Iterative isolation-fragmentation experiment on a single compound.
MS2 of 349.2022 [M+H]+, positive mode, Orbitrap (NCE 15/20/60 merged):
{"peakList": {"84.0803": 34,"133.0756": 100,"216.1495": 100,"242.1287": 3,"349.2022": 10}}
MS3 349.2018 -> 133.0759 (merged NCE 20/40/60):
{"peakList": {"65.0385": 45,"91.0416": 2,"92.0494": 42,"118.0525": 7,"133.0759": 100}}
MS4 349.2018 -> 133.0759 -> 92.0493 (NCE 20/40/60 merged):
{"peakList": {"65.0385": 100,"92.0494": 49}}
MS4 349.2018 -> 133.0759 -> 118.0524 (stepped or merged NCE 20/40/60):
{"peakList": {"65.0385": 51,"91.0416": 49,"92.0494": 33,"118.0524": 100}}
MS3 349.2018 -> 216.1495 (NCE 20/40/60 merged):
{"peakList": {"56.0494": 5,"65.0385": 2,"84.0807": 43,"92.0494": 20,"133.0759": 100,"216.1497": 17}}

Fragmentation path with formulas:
C21H25N4O+ -(C13H16N2O)-> C8H9N2+ -(C2H3N)-> C6H6N+
C21H25N4O+ -(C13H16N2O)-> C8H9N2+ -(CH3)-> C7H6N2+
C21H25N4O+ -(C8H7NO)-> C13H18N3+
{"formula": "C21H24N4O", "smiles": "Cn1c(C2CCCCN2C(=O)NCc2ccccc2)nc2ccccc21"}
